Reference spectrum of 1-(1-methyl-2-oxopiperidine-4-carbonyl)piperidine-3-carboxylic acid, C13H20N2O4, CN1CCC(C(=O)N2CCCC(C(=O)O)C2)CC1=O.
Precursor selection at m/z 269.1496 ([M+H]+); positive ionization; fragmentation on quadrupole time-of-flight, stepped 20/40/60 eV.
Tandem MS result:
# <5%
122.060 [C7H8NO+] / 139.087 [C7H11N2O+]
# 5-30%
130.087 [C6H12NO2+] / 84.081 [C5H10N+] / 94.066 [C6H8N+] / 251.140 [C13H19N2O3+]
# >30%
269.150 [C13H21N2O4+] / 140.071 [C7H10NO2+] / 112.076 [C6H10NO+]
